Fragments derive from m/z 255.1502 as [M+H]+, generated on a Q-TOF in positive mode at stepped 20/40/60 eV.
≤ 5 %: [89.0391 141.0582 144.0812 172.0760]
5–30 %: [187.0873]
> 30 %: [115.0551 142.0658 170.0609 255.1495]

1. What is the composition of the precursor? C16H19N2O+
2. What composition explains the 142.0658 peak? C10H8N+
3. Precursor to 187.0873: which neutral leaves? C5H8
4. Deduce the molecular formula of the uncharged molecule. C16H18N2O
5. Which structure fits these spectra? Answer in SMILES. Cc1c(C(=O)NC(C)C2CC2)cnc2ccccc12
